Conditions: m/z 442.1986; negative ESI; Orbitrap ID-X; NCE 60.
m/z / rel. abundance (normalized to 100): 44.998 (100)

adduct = [M+HCOO]-
formula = C22H27N3O4
smiles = COc1cc(CNC(=O)N2CCCC2Cc2ccccc2)ccc1OCC(N)=O
